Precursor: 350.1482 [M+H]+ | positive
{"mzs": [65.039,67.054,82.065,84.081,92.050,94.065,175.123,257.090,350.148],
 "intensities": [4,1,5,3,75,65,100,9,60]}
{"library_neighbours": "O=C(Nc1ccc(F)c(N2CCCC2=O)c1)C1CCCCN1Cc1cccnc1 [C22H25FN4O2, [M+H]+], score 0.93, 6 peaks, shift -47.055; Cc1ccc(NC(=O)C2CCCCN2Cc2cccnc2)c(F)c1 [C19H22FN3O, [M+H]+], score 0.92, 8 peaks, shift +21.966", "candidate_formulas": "C18H18F3N3O (+2.1 ppm), C8H16F5N9O (+3.2 ppm), C18H21F2N3S (-4.3 ppm), C8H22ClF2N9S (+9.7 ppm); 61 CHNOPSFCl formulas within 10 ppm", "formula": "C18H18F3N3O", "smiles": "c1ncccc1CN1CCCCC1C(=O)Nc1cc(F)c(F)cc1F", "instrument": "Bruker timsTOF Pro 2", "collision_energy": "20/40/60 eV combined", "ccs": "182.5"}
